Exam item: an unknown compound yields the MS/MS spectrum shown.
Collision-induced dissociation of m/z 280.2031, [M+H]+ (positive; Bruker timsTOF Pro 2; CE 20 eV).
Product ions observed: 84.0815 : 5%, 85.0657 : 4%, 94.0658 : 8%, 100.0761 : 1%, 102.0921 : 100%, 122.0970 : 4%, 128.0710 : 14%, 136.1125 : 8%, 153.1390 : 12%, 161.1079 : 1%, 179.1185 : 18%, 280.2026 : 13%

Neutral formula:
C15H25N3O2
Annotated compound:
2-(hydroxymethyl)-N-[4-(1-methyl-1H-pyrrol-2-yl)butan-2-yl]pyrrolidine-1-carboxamide
What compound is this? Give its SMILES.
CC(CCc1cccn1C)NC(=O)N1CCCC1CO
